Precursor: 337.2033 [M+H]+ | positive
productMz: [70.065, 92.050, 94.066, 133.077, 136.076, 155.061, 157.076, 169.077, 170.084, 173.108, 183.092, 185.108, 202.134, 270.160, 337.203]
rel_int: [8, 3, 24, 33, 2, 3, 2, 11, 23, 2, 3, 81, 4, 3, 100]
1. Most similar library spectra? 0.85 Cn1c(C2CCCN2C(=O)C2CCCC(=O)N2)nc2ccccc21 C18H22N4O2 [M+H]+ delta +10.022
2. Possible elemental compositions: C17H25FN4O2 (-0.4 ppm), C19H29ClN2O (-2.4 ppm), C20H24N4O (+3.0 ppm), C18H34Cl2O (-7.9 ppm); 24 CHNOPSFCl formulas within 10 ppm
3. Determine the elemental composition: C20H24N4O
4. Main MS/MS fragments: 185.108 C12H13N2+; 133.077 C8H9N2+; 94.066 C6H8N+
5. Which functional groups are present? amide, benzene ring, pyrrolidine, imidazole
6. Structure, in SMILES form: CC(CC(=O)N1CCCC1c1nc2ccccc2n1C)n1cccc1
7. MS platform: Bruker timsTOF Pro 2
8. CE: 20/40/60 eV combined
9. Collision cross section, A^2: 175.1
